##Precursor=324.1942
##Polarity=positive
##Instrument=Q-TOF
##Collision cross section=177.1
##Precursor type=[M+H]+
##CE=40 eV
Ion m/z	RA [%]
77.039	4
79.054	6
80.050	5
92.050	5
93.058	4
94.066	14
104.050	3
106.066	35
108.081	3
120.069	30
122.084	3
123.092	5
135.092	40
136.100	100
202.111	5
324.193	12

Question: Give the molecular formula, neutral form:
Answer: C17H21N7
Question: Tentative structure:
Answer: Cc1cc(C)n(-c2cncc(NCc3ccnc(N(C)C)c3)n2)n1
Question: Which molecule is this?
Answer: 6-(3,5-dimethyl-1H-pyrazol-1-yl)-N-{[2-(dimethylamino)pyridin-4-yl]methyl}pyrazin-2-amine
